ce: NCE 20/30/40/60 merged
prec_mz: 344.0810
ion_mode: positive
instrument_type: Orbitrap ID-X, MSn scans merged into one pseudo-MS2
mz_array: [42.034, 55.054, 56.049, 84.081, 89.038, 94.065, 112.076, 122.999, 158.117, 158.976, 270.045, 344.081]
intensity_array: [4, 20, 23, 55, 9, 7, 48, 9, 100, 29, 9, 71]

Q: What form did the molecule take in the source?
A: [M+H]+
Q: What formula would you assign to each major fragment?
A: 158.976 C7H5Cl2+, 158.117 C8H16NO2+, 112.076 C6H10NO+, 84.081 C5H10N+, 56.049 C3H6N+
Q: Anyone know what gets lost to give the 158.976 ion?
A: C9H15NO3
Q: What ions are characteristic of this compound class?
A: 84.081 = tetrahydropyridinium (piperidine type)
Q: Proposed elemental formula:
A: C16H19Cl2NO3
Q: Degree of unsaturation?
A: 7
Q: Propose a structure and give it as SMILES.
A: CCOC(=O)C1CCN(C(=O)Cc2ccc(Cl)c(Cl)c2)CC1
